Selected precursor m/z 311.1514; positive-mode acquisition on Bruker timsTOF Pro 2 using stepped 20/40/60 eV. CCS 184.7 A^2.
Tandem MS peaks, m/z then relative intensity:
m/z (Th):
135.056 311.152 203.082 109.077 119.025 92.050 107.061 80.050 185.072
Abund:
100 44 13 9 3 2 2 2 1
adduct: [M+H]+
formula: C17H18N4O2
smiles: C1CC1(C(=O)Nc1ccc(C)nc1)C(=O)Nc1ccc(C)nc1
